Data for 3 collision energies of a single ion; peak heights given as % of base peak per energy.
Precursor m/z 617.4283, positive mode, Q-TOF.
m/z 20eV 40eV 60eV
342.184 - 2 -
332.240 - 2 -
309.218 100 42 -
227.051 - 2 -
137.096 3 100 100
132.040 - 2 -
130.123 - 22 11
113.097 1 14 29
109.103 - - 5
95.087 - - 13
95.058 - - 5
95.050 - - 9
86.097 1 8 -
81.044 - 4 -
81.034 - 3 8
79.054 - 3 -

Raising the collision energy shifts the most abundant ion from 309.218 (C17H29N2O3+) to 137.096 (C9H13O+).
Question: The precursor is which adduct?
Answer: [2M+H]+
Question: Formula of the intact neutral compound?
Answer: C17H28N2O3
Question: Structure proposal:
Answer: C(=O)(NC(C)C1CCOCC1)NC(c1ccco1)C(C)(C)C
Question: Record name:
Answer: 3-[1-(furan-2-yl)-2,2-dimethylpropyl]-1-[1-(oxan-4-yl)ethyl]urea
